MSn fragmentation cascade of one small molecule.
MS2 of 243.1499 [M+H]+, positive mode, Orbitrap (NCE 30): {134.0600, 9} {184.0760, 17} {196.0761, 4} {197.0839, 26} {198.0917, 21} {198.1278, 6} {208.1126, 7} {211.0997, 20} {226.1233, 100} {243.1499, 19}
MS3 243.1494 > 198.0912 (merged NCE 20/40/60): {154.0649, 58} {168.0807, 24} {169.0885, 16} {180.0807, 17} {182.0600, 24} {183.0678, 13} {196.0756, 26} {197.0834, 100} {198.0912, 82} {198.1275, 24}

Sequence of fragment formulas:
C15H19N2O+ -(C2H7N)-> C13H12NO+
Formula: C15H18N2O
Class: Quinolones and derivatives
Smiles: CC=C1C2C=C(C)CC1(N)c1ccc(=O)[nH]c1C2
Name: Huperzine A
Reported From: Huperzia serrata, Phlegmariurus varius, Huperzia selago, among others
